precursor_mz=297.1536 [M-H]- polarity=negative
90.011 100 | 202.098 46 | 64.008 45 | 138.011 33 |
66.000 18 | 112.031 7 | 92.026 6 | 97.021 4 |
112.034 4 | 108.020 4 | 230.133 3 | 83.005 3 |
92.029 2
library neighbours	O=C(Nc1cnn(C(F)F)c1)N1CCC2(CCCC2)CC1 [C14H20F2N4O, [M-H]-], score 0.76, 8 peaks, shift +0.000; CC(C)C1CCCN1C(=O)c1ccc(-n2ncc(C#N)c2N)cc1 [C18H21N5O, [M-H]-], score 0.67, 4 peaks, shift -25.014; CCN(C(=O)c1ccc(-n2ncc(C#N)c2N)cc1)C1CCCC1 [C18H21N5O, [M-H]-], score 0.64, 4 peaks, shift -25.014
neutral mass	298.1605
formula	C14H20F2N4O
groups	urea; piperidine; pyrazole
smiles	CC1CCN(C(=O)Nc2cnn(C(F)F)c2)CC12CCC2
name	N-[1-(difluoromethyl)-1H-pyrazol-4-yl]-9-methyl-6-azaspiro[3.5]nonane-6-carboxamide
instrument	Bruker timsTOF Pro 2
collision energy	60 eV
ccs	172.3
